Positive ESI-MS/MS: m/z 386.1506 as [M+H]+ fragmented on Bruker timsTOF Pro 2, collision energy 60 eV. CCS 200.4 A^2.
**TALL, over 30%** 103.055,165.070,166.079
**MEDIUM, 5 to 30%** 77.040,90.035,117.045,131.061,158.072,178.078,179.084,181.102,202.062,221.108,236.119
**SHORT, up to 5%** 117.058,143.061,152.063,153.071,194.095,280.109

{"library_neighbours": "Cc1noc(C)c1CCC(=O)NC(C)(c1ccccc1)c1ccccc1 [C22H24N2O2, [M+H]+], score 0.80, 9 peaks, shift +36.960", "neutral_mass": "385.1426", "candidate_formulas": "C23H19N3O3 (+1.8 ppm), C15H29ClFN3OS2 (+2.2 ppm), C15H29ClNO6P (+3.2 ppm), C9H23ClF3N7O4 (-4.9 ppm), C18H28ClN3S2 (+5.2 ppm); 107 CHNOPSFCl formulas within 10 ppm", "formula": "C23H19N3O3", "precursor_ion": "C23H20N3O3+", "smiles": "CC(C(=O)Nc1cccc(-c2noc(=O)[nH]2)c1)(c1ccccc1)c1ccccc1", "name": "N-[3-(5-oxo-4,5-dihydro-1,2,4-oxadiazol-3-yl)phenyl]-2,2-diphenylpropanamide"}
